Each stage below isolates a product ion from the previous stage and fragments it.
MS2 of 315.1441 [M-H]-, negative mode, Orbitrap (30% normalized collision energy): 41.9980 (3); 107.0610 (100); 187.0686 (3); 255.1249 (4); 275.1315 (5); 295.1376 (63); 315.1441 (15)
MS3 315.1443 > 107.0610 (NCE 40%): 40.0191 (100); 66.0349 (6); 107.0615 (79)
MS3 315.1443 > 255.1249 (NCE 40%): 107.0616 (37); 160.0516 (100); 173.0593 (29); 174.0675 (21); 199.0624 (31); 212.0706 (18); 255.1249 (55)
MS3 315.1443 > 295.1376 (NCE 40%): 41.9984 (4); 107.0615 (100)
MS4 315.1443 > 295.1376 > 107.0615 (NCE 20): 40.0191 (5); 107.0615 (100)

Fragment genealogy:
C14H18F3N4O- -(C8H11F3N2O)-> C6H7N2-
C14H18F3N4O- -(F3H3)-> C14H15N4O-
C14H18F3N4O- -(FH)-> C14H17F2N4O- -(C8H10F2N2O)-> C6H7N2-
So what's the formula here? C14H19F3N4O
Enter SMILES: FC(F)(F)CN1CCCC(NC(=O)c2cnc(C)nc2C)C1
